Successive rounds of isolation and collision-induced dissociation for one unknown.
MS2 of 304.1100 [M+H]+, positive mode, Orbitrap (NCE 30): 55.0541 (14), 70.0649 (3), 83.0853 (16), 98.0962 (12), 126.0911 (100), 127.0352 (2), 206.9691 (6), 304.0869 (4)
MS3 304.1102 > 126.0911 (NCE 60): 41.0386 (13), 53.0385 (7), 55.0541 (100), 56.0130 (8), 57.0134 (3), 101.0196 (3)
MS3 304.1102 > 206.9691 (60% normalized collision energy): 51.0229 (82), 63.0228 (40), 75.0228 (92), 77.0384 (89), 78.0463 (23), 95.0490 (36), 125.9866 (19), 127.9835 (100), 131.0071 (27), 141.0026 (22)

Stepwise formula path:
C17H19ClNO2+ -(C10H7ClO)-> C7H12NO+
Formula	C17H18ClNO2
Smiles	O=C(Oc1ccc2ccccc2c1Cl)N1CCCCCC1
